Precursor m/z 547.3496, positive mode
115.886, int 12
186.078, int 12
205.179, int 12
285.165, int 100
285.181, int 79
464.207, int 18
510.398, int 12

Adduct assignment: [2M+Na]+. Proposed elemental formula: C14H22N4O. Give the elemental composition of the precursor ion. C28H44N8NaO2+. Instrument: Bruker timsTOF Pro 2. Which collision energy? 60 eV. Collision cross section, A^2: 239.2.
